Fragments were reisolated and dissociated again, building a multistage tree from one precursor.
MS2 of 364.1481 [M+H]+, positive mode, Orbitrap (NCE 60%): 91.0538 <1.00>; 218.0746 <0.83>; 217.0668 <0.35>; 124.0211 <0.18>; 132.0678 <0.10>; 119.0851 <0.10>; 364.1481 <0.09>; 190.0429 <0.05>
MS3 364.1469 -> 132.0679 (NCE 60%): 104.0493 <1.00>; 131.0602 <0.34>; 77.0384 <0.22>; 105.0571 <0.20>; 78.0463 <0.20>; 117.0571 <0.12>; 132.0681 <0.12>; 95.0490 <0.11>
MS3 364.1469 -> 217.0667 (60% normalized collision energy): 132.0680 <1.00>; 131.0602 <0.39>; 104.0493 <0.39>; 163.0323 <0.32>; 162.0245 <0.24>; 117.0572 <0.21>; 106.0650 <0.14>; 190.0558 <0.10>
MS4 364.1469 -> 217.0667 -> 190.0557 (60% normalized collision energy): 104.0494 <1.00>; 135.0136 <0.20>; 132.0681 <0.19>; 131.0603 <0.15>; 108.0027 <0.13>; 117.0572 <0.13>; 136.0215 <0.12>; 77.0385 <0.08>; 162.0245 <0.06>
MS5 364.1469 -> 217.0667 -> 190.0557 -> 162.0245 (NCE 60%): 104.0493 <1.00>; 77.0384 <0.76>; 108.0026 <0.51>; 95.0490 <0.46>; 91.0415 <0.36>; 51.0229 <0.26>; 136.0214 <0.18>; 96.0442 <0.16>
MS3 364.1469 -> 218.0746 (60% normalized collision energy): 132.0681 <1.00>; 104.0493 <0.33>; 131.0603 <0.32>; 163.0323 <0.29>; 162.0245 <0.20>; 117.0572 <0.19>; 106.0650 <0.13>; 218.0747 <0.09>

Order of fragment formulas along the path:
C21H22N3OS+ -(C10H11O)-> C11H11N3S+ -(CHN)-> C10H10N2S+ -(C2H4)-> C8H6N2S+
C21H22N3OS+ -(C10H10O)-> C11H12N3S+
formula: C21H21N3OS
smiles: CCC(C(=O)Nc1cccc(-c2cn3c(n2)SCC3)c1)c1ccccc1
